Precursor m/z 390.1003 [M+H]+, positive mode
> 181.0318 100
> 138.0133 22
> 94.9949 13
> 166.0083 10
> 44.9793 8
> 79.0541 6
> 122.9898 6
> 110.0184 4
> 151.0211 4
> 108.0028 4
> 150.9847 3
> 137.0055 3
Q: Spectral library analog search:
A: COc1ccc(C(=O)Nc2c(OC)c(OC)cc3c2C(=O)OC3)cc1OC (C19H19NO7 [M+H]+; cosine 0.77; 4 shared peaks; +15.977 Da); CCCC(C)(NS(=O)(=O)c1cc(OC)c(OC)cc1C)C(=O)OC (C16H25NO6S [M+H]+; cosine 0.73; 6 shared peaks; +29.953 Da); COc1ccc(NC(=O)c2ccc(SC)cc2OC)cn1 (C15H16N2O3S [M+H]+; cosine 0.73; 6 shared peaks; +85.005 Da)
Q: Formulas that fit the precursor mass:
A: C19H19NO6S (-0.7 ppm), C11H21ClFN5O5S (-1.5 ppm), C17H19ClF3N3S (-2.6 ppm), C17H16ClF4N3O (+3.1 ppm), C15H13ClFN9O (+3.8 ppm); 77 CHNOPSFCl formulas within 5 ppm
Q: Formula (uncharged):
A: C19H19NO6S
Q: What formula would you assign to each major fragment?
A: 181.0318 C9H9O2S+; 166.0083 C8H6O2S+; 138.0133 C7H6OS+
Q: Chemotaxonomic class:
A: Benzenoids > Benzene and substituted derivatives > Anilides
Q: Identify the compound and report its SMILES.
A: COC(=O)c1ccc(C(=O)OC)c(NC(=O)c2ccc(SC)cc2OC)c1
Q: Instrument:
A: Orbitrap ID-X, MSn scans merged into one pseudo-MS2
Q: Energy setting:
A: merged NCE 15/20/40/60
